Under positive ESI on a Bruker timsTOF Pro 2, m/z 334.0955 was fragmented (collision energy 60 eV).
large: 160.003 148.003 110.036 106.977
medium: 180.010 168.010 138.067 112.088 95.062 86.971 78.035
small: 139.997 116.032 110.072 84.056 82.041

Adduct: [M+H]+
Formula: C12H14F3N5OS
Smiles: n1(CC)cc(NC(=O)NCCc2nc(C(F)(F)F)cs2)cn1
